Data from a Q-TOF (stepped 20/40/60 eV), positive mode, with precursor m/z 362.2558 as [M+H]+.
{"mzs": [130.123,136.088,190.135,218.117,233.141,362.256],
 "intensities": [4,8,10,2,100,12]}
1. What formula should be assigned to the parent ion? C19H32N5O2+
2. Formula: C19H31N5O2
3. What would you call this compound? N-[1-(6-ethylpyrimidin-4-yl)piperidin-4-yl]-2-(2-hydroxyethyl)piperidine-1-carboxamide
4. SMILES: n1cnc(N2CCC(NC(=O)N3CCCCC3CCO)CC2)cc1CC
